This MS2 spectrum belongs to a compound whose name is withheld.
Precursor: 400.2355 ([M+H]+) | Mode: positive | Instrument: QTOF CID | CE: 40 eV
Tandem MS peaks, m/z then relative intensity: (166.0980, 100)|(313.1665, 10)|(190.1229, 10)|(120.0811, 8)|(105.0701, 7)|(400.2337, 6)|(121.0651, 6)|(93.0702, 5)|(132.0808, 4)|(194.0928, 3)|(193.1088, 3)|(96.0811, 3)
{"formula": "C21H29N5O3", "smiles": "O=C(Cn1nc2n(c1=O)CCCCC2)NCc1ccccc1CN1CCOCC1"}
